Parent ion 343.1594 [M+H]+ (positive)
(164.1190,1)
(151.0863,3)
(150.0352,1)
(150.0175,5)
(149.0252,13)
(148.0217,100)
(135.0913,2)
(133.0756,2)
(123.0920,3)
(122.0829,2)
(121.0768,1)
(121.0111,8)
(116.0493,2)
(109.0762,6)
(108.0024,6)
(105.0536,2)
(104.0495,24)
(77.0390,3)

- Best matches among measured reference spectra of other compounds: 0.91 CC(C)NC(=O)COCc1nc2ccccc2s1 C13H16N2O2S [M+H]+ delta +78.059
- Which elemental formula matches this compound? C18H22N4OS
- Are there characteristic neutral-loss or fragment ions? 77.0390 = phenyl
- Can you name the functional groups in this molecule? tertiary amine, benzene ring, morpholine, pyrazole, thiazole
- Give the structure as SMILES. c1cccc2nc(Cn3nc(C)c(C4COCCN4C)c3C)sc12
- Instrument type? Bruker timsTOF Pro 2
- Collision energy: 60 eV
- Collision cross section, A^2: 173.4
